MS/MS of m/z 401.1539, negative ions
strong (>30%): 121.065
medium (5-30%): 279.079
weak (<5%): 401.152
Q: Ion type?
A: [M-H]-
Q: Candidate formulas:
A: C19H28F2N2OS2 (+0.2 ppm), C21H26N2O4S (-0.4 ppm), C14H32ClN4O3PS (-2.4 ppm), C11H28Cl2N10S (+3.9 ppm), C12H27ClN6O7 (-4.5 ppm); 70 CHNOPSFCl formulas within 5 ppm
Q: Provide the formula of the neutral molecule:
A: C21H26N2O4S
Q: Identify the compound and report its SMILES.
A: CCc1ccc(OCCCNS(=O)(=O)c2ccc(C3CNC(=O)C3)cc2)cc1
Q: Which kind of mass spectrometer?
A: Orbitrap ID-X
Q: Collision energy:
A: 30% (normalized)
